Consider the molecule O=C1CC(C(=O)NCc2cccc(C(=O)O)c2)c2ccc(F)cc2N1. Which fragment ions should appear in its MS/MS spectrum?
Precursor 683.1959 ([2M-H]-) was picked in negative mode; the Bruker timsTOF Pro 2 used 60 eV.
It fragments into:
| m/z | rel. int. | ion |
|---|---|---|
| 277.0991 | 151 |  |
| 190.0311 | 102 | C10H5FNO2- |
| 176.0356 | 295 | C9H6NO3- |
| 172.0409 | 22 | C10H6NO2- |
| 164.0518 | 999 | C9H7FNO- |
| 162.0361 | 137 | C9H5FNO- |
| 146.0412 | 128 | C9H5FN- |
| 144.0453 | 59 | C9H6NO- |
| 132.0454 | 112 | C8H6NO- |
